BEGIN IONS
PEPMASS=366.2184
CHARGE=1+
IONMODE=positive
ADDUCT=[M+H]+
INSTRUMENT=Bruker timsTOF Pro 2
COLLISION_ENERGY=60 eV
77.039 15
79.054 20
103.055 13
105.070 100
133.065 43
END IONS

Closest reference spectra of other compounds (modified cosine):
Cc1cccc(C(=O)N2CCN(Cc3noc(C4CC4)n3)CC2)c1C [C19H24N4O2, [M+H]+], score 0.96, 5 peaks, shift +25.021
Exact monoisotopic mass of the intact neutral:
365.2103
Formula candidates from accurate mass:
C16H33Cl2N5 (-0.5 ppm), C22H27N3O2 (+2.2 ppm), C12H28FN9OS (-2.8 ppm), C18H33ClFNO3 (-6.0 ppm); 34 CHNOPSFCl formulas within 10 ppm
Neutral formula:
C22H27N3O2
Formula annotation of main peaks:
133.065 C9H9O+; 105.070 C8H9+; 103.055 C8H7+; 79.054 C6H7+; 77.039 C6H5+
Which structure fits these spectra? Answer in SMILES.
Cc1cc(C)cc(C(=O)N2CCCC(C(=O)NC(C)c3ccncc3)C2)c1
